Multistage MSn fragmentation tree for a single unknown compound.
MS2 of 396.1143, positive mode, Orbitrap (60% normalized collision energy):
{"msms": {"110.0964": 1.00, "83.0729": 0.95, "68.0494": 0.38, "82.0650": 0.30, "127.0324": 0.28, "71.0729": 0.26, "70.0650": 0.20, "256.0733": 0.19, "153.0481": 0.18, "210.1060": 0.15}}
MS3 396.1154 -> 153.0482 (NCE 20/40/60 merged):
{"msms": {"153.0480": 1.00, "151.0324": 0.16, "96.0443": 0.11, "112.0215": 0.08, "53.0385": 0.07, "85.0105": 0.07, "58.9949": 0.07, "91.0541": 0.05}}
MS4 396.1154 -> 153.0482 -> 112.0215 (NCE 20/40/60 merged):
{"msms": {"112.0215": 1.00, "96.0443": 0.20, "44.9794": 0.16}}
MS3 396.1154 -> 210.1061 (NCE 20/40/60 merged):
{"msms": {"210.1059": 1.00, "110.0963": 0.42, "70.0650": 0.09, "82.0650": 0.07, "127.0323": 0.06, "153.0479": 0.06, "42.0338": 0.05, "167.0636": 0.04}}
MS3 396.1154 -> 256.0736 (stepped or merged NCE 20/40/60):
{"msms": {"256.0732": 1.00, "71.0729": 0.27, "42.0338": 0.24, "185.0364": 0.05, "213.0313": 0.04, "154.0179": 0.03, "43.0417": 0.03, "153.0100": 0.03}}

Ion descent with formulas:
C18H23ClN3O3S+ -(C11H14ClNO3)-> C7H9N2S+ -(C2H3N)-> C5H6NS+
C18H23ClN3O3S+ -(C8H7ClO3)-> C10H16N3S+
C18H23ClN3O3S+ -(C6H8N2S)-> C12H15ClNO3+
ADDUCT	[M+H]+
FORMULA	C18H22ClN3O3S
SMILES	c1c(C(=O)OC)ccc(OCCN2CCCC(c3nnc(C)s3)C2)c1Cl
